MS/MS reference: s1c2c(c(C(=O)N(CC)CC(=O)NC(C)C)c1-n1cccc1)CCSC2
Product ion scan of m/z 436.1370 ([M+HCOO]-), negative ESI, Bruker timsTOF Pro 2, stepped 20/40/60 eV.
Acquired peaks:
140.059;2
169.098;9 C8H13N2O2-
174.038;19 C10H8NS-
186.038;2 C11H8NS-
192.049;7
204.048;3
208.998;5
220.026;36 C11H10NS2-
238.037;25 C11H12NOS2-
289.102;2 C15H17N2O2S-
323.088;4 C15H19N2O2S2-
390.131;100 C19H24N3O2S2-
CCS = 195.8
